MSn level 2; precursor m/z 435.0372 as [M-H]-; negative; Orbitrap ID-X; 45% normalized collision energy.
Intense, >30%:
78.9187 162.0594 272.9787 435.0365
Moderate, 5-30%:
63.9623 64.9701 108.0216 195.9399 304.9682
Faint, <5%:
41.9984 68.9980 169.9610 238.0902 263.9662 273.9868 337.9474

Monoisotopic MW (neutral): 436.0456
What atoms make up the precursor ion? C19H20BrN2O3S-
What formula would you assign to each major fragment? 272.9787 C13H8BrNO-, 162.0594 C6H12NO2S-, 78.9187 Br-
Give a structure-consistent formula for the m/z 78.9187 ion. Br-
Determine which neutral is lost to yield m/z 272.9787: C6H12NO2S
Key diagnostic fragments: 78.9187 = bromide
Which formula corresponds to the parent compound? C19H21BrN2O3S
Count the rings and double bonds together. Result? 10
Can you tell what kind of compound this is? Benzene and substituted derivatives / Anilides
Notes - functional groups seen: amide, sulfonamide, benzene ring, aryl bromide
Annotated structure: O=C(Nc1cccc(Br)c1)c1cccc(S(=O)(=O)N2CCCCCC2)c1
What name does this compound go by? AK-7
